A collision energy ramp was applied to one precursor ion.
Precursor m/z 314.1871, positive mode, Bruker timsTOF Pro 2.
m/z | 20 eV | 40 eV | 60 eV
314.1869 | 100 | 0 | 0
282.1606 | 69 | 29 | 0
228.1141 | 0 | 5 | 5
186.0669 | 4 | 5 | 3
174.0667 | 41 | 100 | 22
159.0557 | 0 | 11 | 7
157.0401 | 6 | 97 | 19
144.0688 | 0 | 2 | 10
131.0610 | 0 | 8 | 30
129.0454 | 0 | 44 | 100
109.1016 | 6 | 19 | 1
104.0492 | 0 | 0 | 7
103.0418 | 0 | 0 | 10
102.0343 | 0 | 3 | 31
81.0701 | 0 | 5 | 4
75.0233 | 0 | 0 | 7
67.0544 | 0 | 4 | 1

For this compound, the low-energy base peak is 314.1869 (C18H24N3O2+) and the high-energy base peak is 129.0454 (C8H5N2+).
adduct: [M+H]+
fragments: 282.1606 C17H20N3O+, 174.0667 C9H8N3O+, 159.0557 C9H7N2O+, 157.0401 C9H5N2O+, 131.0610 C8H7N2+, 129.0454 C8H5N2+, 109.1016 C8H13+
formula: C18H23N3O2
smiles: COC1CCC(CCNC(=O)c2ccnc3ccncc23)CC1
name: N-[2-(4-methoxycyclohexyl)ethyl]-1,6-naphthyridine-4-carboxamide
